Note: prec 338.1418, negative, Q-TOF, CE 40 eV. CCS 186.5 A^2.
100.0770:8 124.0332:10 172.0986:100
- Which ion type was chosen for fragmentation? [M-H]-
- Neutral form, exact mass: 339.1482
- Molecular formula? C17H22FNO5
- Peak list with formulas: 172.0986 C8H14NO3-, 124.0332 C7H5FO-, 100.0770 C5H10NO-
- Single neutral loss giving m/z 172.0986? C9H7FO2
- Tentative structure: COc1ccc(CC(=O)N(CCC(=O)O)C2CCOCC2)cc1F
- Structure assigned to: 3-[2-(3-fluoro-4-methoxyphenyl)-N-(oxan-4-yl)acetamido]propanoic acid
